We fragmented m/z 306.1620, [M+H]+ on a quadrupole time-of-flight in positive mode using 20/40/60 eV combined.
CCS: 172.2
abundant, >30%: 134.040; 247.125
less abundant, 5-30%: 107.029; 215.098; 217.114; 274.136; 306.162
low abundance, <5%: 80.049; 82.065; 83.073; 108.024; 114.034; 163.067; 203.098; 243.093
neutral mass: 305.1540
precursor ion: C16H21FN3O2+
fragments: 247.125 C14H16FN2O+; 134.040 C8H5FN+; 107.029 C7H4F+
formula: C16H20FN3O2
rdbe: 8
groups: amide; methoxy; tertiary amine; nitrile; benzene ring; pyrrolidine; aryl fluoride
smiles: CNC(=O)C1(COC)CCCN1Cc1cccc(C#N)c1F
